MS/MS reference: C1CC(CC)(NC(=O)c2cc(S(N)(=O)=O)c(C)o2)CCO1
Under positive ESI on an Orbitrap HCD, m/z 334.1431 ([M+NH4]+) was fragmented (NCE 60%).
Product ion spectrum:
dominant, 30-100%: m/z 81.0443	83.0600	95.0600	110.0708	155.0599	170.0710
intermediate, 5-30%: m/z 66.0335 [C4H4N+]	68.0491 [C4H6N+]	93.0443	108.0552	123.0549	197.0816
